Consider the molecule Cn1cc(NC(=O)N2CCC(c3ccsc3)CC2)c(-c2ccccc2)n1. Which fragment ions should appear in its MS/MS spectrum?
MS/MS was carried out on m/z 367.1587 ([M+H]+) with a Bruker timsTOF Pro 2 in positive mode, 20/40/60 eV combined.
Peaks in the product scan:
m/z 132.0462 (3) 145.0766 (3) 155.0611 (3) 159.0559 (3) 167.0486 (5) 168.0848 (10) 182.0719 (26) 183.0686 (4) 185.0594 (3) 200.0828 (100) 367.1593 (51).
CCS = 198.7
